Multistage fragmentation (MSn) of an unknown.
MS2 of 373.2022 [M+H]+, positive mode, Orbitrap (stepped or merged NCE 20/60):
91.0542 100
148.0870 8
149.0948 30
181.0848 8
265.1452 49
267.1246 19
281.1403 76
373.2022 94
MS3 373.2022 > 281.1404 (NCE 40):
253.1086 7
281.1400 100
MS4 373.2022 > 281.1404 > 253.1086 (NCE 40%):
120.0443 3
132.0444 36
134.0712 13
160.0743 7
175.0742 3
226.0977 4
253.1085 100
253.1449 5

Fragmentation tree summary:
C23H25N4O+ -(C7H8)-> C16H17N4O+ -(C2H4)-> C14H13N4O+
Give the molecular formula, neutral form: C23H24N4O
Output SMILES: c1ccc(CNc2nc(N3CCOc4ccccc43)nc3c2CCCC3)cc1
